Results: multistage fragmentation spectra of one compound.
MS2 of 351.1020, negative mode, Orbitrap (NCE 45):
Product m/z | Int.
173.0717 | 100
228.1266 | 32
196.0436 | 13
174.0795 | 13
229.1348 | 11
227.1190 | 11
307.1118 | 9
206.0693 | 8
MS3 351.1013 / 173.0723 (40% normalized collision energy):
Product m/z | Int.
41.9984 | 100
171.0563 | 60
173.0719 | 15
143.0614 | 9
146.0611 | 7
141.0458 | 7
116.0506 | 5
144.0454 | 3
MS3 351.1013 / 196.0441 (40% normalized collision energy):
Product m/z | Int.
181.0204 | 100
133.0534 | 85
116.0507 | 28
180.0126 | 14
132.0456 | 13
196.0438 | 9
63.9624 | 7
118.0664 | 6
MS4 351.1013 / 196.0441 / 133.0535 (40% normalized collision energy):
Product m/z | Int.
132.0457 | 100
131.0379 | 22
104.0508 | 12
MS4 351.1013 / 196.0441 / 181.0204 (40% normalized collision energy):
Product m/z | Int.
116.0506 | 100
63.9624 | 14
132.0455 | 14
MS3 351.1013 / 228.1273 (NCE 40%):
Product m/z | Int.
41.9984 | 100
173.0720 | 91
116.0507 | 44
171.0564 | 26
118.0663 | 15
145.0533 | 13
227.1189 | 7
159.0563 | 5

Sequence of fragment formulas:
C16H19N2O5S-, minus C6H10O4S gives C10H9N2O-
C16H19N2O5S-, minus C7H9NO3 gives C9H10NO2S-, minus CH3OS gives C8H7NO-
C16H19N2O5S-, minus C7H9NO3 gives C9H10NO2S-, minus CH3 gives C8H7NO2S-
C16H19N2O5S-, minus C2H3O4S gives C14H16N2O-
1. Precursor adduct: [M-H]-
2. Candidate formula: C16H20N2O5S
3. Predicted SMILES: CS(=O)(=O)N1CCc2cc(C(=O)N3CCCC(C(=O)O)C3)ccc21
